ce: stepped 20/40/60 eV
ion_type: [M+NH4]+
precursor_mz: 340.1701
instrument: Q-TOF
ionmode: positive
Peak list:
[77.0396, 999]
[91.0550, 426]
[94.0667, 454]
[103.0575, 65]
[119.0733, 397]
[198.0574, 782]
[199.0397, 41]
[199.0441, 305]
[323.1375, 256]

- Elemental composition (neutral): C16H22N2O3S
- What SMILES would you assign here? COCCc1ccc(S(=O)(=O)N(C)C(C)(C#N)C2CC2)cc1
- Identify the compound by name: N-(1-cyano-1-cyclopropylethyl)-4-(2-methoxyethyl)-N-methylbenzene-1-sulfonamide
